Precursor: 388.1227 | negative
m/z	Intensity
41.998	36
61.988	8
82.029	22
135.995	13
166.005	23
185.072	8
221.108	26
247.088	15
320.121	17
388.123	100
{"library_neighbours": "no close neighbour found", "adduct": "[M-H]-", "neutral_mass": "389.1306", "formula": "C20H21ClFN3O2", "precursor_ion": "C20H20ClFN3O2-", "diagnostic_ions": "41.998 = cyanate", "smiles": "O=C(NCc1ccc(Cl)cc1)NCC1CC(=O)N(Cc2ccc(F)cc2)C1", "instrument": "Orbitrap ID-X", "collision_energy": "merged NCE 20/30/60"}
